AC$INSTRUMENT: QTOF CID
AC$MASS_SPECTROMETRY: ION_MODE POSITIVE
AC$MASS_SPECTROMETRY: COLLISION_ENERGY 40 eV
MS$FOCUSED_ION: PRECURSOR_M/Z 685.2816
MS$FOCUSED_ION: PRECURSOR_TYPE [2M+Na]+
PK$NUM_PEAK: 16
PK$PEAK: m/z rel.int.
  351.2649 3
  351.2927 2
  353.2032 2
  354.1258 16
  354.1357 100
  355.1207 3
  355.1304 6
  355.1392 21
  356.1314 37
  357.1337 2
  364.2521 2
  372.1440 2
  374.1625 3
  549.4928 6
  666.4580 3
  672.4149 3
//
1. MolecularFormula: C18H22ClN3O
2. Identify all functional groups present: amide, benzene ring, piperidine, pyrazole, aryl chloride
3. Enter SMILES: c1(-n2nc(C)c(Cl)c2C)ccc(C(=O)N2CCC(C)CC2)cc1
